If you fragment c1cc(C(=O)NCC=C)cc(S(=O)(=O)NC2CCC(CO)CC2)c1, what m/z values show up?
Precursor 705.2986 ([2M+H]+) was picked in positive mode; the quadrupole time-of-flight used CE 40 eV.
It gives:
Peak m/z     INTENSITY    Ion
353.1522     100          C17H25N2O4S+
95.0860      20           C7H11+
241.0612     19
296.0939     9            C14H18NO4S+
